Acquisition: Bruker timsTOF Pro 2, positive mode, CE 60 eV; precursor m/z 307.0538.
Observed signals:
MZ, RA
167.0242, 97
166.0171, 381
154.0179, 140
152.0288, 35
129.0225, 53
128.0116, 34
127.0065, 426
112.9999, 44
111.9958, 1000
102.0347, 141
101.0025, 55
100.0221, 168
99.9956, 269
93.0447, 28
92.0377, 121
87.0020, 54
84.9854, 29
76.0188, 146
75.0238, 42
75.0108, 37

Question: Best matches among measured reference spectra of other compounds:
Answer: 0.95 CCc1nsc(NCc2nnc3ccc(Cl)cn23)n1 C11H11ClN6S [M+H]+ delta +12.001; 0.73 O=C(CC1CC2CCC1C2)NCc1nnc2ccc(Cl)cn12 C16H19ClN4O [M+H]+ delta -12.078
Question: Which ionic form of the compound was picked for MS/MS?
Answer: [M+H]+
Question: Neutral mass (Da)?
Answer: 306.0454
Question: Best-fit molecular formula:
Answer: C12H11ClN6S
Question: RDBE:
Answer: 10
Question: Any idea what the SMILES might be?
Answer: Clc1ccc2nnc(CNc3nc(C4CC4)ns3)n2c1
